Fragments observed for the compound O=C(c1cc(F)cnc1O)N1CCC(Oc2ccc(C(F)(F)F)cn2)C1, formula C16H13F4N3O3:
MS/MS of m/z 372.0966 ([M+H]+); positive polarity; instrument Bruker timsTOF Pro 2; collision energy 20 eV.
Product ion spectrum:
70.0659:13 (C4H8N+);140.0148:9;191.0617:2 (C10H8FN2O+);209.0727:100;216.0637:5;352.0913:3 (C16H13F3N3O3+);372.0974:37 (C16H14F4N3O3+)
CCS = 175.8
